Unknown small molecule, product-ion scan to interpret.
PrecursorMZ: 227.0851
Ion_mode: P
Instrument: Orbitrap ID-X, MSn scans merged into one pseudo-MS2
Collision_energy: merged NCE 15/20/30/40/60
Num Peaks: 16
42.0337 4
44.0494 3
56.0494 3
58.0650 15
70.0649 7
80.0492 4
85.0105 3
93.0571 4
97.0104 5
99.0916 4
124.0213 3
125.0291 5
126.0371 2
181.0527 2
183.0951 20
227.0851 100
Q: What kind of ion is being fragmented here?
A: [M+H]+
Q: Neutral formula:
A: C10H14N2O2S
Q: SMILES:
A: CN1CCN(c2ccc(C(=O)O)s2)CC1
